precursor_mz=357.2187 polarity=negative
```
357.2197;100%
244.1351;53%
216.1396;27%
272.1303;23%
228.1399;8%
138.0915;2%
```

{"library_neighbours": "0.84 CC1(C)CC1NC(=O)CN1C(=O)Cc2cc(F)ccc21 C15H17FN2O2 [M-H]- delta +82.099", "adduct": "[M-H]-", "formula": "C21H30N2O3", "precursor_ion": "C21H29N2O3-", "fragments": "272.1303 C16H18NO3-, 244.1351 C15H18NO2-, 228.1399 C15H18NO-, 216.1396 C14H18NO-", "smiles": "O=C(O)CCC1CCCN(C(C(=O)N2CCCCC2)c2ccccc2)C1", "instrument": "Bruker timsTOF Pro 2", "collision_energy": "20/40/60 eV combined", "ccs": "190.3"}
